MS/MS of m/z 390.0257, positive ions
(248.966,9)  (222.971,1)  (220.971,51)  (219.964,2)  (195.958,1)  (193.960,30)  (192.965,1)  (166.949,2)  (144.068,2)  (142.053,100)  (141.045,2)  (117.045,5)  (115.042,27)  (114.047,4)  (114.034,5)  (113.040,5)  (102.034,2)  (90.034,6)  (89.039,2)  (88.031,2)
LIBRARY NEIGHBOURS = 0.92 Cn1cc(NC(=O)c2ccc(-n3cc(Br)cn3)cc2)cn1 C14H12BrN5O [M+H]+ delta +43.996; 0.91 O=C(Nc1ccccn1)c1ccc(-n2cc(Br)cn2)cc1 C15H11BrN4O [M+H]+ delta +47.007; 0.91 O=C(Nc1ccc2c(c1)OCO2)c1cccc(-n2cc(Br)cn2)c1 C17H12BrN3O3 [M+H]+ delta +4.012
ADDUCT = [M+H]+
NEUTRAL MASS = 389.0175
FORMULA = C17H13BrFN3O2
FRAGMENTS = 248.966 C10H6BrN2O+, 220.971 C9H6BrN2+, 142.053 C9H6N2+, 113.040 C6H6FO+, 90.034 C6H4N+
SMILES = COc1ccc(F)c(NC(=O)c2cccc(-n3cc(Br)cn3)c2)c1
NAME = 3-(4-bromo-1H-pyrazol-1-yl)-N-(2-fluoro-5-methoxyphenyl)benzamide
INSTRUMENT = Bruker timsTOF Pro 2
COLLISION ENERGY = 60 eV
CCS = 189.4
